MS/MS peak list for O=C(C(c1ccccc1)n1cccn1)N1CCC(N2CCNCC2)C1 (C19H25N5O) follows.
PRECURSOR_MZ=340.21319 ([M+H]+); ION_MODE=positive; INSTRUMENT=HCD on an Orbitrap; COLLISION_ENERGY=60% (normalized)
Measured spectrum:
56.04928 : 9
70.06487 : 9
82.06488 : 11
83.06014 : 15
84.06796 : 26
91.05400 : 20
125.10721 : 100
158.09650 : 10
